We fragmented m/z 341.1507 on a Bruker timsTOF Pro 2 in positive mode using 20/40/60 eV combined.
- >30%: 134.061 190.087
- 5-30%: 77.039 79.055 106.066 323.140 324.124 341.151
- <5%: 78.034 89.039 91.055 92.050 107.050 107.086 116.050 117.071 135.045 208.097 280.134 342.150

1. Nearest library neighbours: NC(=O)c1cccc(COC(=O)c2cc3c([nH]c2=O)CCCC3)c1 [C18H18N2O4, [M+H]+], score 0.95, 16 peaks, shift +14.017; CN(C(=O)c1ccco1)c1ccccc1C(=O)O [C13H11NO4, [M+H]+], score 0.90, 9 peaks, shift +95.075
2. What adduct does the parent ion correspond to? [M+H]+
3. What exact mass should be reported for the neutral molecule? 340.1423
4. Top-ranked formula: C19H20N2O4
5. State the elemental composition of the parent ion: C19H21N2O4+
6. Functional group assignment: ester, amide, benzene ring, pyridine
7. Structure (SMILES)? NC(=O)c1cccc(COC(=O)c2cc3c([nH]c2=O)CCCCC3)c1
8. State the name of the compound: (3-carbamoylphenyl)methyl 2-oxo-1H,2H,5H,6H,7H,8H,9H-cyclohepta[b]pyridine-3-carboxylate
